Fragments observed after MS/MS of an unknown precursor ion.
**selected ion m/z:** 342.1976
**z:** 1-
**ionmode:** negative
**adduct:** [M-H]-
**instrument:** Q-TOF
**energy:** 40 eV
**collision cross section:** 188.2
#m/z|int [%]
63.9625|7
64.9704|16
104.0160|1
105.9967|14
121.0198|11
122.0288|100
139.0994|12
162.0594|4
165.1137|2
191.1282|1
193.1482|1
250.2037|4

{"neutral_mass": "343.2042", "precursor_ion": "C15H28N5O2S-", "fragments": "162.0594 C6H12NO2S-, 139.0994 C6H11N4-, 122.0288 C3H8NO2S-, 105.9967 C2H4NO2S-, 64.9704 HO2S-, 63.9625 O2S-", "formula": "C15H29N5O2S", "rdbe": "4", "groups": "aniline nitrogen, sulfonamide, pyrrolidine", "smiles": "CCCCc1nnc(N2CCC(S(=O)(=O)NC(C)C)C2)n1CC"}
